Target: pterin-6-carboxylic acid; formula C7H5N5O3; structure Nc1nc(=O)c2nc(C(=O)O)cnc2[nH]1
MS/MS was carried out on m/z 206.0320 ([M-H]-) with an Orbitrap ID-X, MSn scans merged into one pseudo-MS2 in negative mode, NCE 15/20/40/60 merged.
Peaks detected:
41.0143; 16
41.9984; 8 "CNO-"
50.0035; 4
65.0144; 10
65.9984; 7
66.0097; 3
67.0301; 6
92.0254; 14
119.0364; 55 "C5H3N4-"
120.0204; 5
162.0420; 100 "C6H4N5O-"
206.0319; 4 "C7H4N5O3-"
